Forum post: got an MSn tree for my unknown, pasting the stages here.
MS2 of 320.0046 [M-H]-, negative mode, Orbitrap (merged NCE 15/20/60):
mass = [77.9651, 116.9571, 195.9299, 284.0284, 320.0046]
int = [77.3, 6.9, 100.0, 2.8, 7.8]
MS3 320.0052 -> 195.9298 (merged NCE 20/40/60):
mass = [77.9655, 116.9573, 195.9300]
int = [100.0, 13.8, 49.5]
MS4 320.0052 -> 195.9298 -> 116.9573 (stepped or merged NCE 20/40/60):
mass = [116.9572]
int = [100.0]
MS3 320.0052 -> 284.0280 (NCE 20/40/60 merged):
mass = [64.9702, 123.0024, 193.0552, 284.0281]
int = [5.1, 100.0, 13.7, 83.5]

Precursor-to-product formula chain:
C9H11ClN5O2S2- -(C5H8N4)-> C4H3ClNO2S2- -(HNO2S)-> C4H2ClS-
C9H11ClN5O2S2- -(ClH)-> C9H10N5O2S2-
Q: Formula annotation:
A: C9H12ClN5O2S2
Q: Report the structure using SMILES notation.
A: CN(C)c1n[nH]c(CNS(=O)(=O)c2sccc2Cl)n1
